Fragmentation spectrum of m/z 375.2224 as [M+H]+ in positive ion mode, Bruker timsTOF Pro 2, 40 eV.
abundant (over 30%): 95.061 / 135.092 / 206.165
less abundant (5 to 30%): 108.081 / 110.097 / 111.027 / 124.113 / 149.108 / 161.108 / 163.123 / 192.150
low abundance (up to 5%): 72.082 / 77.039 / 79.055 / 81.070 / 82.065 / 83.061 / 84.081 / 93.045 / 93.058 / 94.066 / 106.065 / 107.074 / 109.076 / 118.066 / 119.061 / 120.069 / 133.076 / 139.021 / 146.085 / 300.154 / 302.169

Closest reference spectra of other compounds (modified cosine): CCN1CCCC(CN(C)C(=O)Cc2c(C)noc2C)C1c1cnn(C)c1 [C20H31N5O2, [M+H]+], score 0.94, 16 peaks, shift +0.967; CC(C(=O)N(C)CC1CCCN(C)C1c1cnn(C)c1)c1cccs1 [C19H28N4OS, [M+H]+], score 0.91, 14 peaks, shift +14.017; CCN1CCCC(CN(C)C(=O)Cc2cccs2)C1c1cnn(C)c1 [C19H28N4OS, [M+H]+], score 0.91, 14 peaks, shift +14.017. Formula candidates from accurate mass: C15H33F2N2O4P (+1.4 ppm), C14H29F3N4O4 (+2.8 ppm), C20H30N4OS (+2.9 ppm), C21H33ClF2O (-9.8 ppm), C11H32Cl2N10 (-9.9 ppm); 47 CHNOPSFCl formulas within 10 ppm. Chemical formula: C20H30N4OS. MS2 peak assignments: 206.165 C12H20N3+, 135.092 C8H11N2+, 95.061 C5H7N2+. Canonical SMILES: CCN1CCCC(CN(C)C(=O)C(C)c2cccs2)C1c1cnn(C)c1.
